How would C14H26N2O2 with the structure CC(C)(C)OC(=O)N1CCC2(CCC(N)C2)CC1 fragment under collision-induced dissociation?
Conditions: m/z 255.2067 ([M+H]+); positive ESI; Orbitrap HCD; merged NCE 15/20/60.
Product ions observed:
- medium, 5-30%: 44.049 138.127 93.070 88.039 109.101 67.054
- strong, >30%: 199.144 182.117
